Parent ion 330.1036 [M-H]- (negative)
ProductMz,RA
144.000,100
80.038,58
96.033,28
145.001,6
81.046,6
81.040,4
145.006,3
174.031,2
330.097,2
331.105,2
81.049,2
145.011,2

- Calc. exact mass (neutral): 331.1103
- Possible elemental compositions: C10H20F2N3O5P (0.0 ppm), C15H17N5O2S (+1.8 ppm), C10H23FN3O4PS (-6.7 ppm), C13H27Cl2NO2S (-9.3 ppm), C15H22FNO2S2 (+9.9 ppm); 59 CHNOPSFCl formulas within 10 ppm
- Give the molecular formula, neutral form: C15H17N5O2S
- Assign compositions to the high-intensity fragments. 81.046 C4H5N2-, 80.038 C4H4N2-
- IHD? 10
- Which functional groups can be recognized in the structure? sulfonamide; benzene ring; pyrazole
- Which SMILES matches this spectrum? Cc1[nH]ncc1S(=O)(=O)N(C)Cc1cnn(-c2ccccc2)c1
- Which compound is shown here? N,5-dimethyl-N-[(1-phenyl-1H-pyrazol-4-yl)methyl]-1H-pyrazole-4-sulfonamide
- Instrument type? Bruker timsTOF Pro 2
- Which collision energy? 40 eV
- Collision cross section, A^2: 171.7
